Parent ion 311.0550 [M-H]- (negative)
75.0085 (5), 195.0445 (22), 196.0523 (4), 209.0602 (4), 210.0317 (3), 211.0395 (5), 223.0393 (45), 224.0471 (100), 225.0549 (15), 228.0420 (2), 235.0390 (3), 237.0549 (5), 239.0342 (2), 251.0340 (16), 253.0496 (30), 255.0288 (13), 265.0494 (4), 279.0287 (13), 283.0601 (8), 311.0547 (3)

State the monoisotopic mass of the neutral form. 312.0634
Possible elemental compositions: C11H17ClO8 (+3.5 ppm), C17H12O6 (-3.6 ppm), C7H16ClF3N4O2S (-3.8 ppm); 38 CHNOPSFCl formulas within 5 ppm
Formula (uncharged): C17H12O6
For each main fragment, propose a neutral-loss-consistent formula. 253.0496 C15H9O4-, 224.0471 C14H8O3-, 223.0393 C14H7O3-
Calc. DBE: 12
Write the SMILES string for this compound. COC(=O)c1c(O)cc2c(c1C)C(=O)c1c(O)cccc1C2=O
Name: aloesaponarin I
MS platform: Orbitrap ID-X
Which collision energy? 60% (normalized)
